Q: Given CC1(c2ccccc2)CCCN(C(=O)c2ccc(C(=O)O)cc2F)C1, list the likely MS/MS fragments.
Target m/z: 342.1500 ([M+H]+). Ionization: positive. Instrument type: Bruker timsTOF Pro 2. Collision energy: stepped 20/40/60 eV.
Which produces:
strong (>30%): 167.015 342.151
medium (5-30%): 83.030 91.055 105.070 117.070 139.020
weak (<5%): 159.118
